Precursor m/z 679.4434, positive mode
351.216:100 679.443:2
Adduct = [2M+Na]+
Neutral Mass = 328.2263
Formula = C19H28N4O
Rdbe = 8
Instrument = Bruker timsTOF Pro 2
Collision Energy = stepped 20/40/60 eV
Ccs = 271.8
